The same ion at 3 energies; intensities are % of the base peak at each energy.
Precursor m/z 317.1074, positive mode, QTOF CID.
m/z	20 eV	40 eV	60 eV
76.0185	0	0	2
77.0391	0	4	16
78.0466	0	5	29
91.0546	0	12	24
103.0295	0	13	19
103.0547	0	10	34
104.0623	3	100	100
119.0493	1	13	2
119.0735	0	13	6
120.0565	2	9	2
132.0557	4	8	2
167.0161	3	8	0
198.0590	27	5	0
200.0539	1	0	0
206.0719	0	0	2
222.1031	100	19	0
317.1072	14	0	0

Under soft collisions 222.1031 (C14H12N3+) leads; under hard collisions 104.0623 (C8H8+) leads.
- Fragmented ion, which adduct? [M+H]+
- What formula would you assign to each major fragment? 222.1031 C14H12N3+, 198.0590 C9H12NO2S+, 119.0735 C8H9N+, 104.0623 C8H8+, 103.0547 C8H7+, 103.0295 C6H3N2+, 91.0546 C7H7+, 78.0466 C6H6+
- Top-ranked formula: C15H16N4O2S
- Structure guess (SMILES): CNS(=O)(=O)Cc1ccc(CNc2ccc(C#N)cn2)cc1
